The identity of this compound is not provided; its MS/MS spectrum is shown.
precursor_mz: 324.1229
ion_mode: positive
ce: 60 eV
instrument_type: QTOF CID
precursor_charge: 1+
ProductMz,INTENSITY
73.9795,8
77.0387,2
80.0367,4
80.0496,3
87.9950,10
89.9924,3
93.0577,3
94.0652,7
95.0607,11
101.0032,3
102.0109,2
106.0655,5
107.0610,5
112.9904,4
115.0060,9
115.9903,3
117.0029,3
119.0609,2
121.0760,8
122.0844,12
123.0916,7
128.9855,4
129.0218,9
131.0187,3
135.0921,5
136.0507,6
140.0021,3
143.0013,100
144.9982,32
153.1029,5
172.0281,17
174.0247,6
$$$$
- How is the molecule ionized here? [M+H]+
- Neutral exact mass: 323.1149
- Annotated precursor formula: C14H19ClN5O2+
- Can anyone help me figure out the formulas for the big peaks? 172.0281 C6H7ClN3O+; 143.0013 C5H4ClN2O+; 136.0507 C6H6N3O+; 123.0916 C7H11N2+; 122.0844 C7H10N2+; 121.0760 C7H9N2+; 115.0060 C4H4ClN2+; 95.0607 C5H7N2+
- Which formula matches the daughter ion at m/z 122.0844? C7H10N2+
- Which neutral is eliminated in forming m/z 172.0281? C8H12N2O
- What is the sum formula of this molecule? C14H18ClN5O2
- Unsaturation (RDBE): 8
- Detected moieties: methoxy; aniline nitrogen; pyrazole; pyrimidine; aryl chloride
- Structure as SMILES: COc1ncc(Cl)c(NCC2CCOC2c2ccnn2C)n1
- What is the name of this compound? 5-chloro-2-methoxy-N-{[(2R,3S)-2-(1-methyl-1H-pyrazol-5-yl)oxolan-3-yl]methyl}pyrimidin-4-amine
